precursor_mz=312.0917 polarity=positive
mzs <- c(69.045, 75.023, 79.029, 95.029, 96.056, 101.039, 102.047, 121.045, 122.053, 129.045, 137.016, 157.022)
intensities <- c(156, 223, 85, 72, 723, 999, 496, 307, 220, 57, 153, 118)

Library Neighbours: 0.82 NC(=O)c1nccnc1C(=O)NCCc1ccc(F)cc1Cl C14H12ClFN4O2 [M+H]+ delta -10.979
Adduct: [M+H]+
Candidate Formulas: C14H15ClFN3O2 (+2.4 ppm), C15H10FN5O2 (+8.3 ppm), C12H17N5OS2 (-9.7 ppm); 52 CHNOPSFCl formulas within 10 ppm
Formula: C14H15ClFN3O2
Precursor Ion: C14H16ClFN3O2+
Fragments: 157.022 C8H7ClF+; 137.016 C8H6Cl+; 122.053 C8H7F+; 121.045 C8H6F+; 101.039 C8H5+; 96.056 C4H6N3+; 75.023 C6H3+; 69.045 C3H5N2+
Smiles: COC(=O)Cn1ccc(NC(C)c2cccc(Cl)c2F)n1
Name: methyl 2-(3-{[1-(3-chloro-2-fluorophenyl)ethyl]amino}-1H-pyrazol-1-yl)acetate
Instrument: Bruker timsTOF Pro 2
Collision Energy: 60 eV
Ccs: 164.8
